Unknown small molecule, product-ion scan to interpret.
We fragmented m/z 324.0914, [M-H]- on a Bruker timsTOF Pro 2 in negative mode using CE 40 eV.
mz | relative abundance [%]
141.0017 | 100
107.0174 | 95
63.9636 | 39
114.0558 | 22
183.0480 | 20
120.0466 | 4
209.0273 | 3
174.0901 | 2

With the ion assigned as [M-H]-, the free molecule has mass 324.0914 + 1.0073 = 325.0987.
Neutral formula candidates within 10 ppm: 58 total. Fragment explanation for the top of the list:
C15H19NO5S +0.9 ppm, 100%
C13H21F2NO2S2 +1.5 ppm, 100%
C10H20ClN5O3S +3.5 ppm, 100%
Fragment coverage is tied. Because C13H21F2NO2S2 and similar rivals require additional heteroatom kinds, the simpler C15H19NO5S is chosen (+0.9 ppm; RDBE 7).
Fragments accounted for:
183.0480 C9H11O2S-, loss of C6H7NO3
141.0017 C6H5O2S-, loss of C9H13NO3
114.0558 C5H8NO2-, loss of C10H10O3S
107.0174 C3H7O2S-, loss of C12H11NO3
63.9636 O2S-, loss of C15H18NO3
Which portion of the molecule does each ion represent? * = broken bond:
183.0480 *c1ccccc1S(=O)(=O)CCC
141.0017 *c1ccccc1S(*)(=O)=O
114.0558 *N1CCC(C(=O)O)C1
107.0174 *S(=O)(=O)CCC
All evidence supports C15H19NO5S with the connectivity c1ccc(S(=O)(=O)CCC)c(C(=O)N2CCC(C(=O)O)C2)c1.
